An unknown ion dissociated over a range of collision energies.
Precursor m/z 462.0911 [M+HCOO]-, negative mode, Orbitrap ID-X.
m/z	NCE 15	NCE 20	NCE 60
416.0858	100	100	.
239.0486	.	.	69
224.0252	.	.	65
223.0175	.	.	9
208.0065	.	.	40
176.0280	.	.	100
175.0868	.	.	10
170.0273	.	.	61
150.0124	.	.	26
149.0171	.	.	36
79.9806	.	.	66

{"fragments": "416.0858 C18H18N5O3S2-; 239.0486 C10H11N2O3S-; 170.0273 C7H8NO2S-; 79.9806 H2NO2S-", "formula": "C18H19N5O3S2", "smiles": "Cc1ccc(S(N)(=O)=O)cc1C(=O)N1CCN(c2ncnc3sccc23)CC1"}
